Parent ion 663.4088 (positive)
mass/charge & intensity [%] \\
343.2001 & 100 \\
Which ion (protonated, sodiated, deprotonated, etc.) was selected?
[2M+Na]+
Theoretical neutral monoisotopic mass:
320.2100
Determine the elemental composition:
C18H28N2O3
Precursor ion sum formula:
C36H56N4NaO6+
Peak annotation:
343.2001 C18H28N2NaO3+
Instrument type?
Bruker timsTOF Pro 2
Which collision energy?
40 eV
CCS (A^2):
252.8
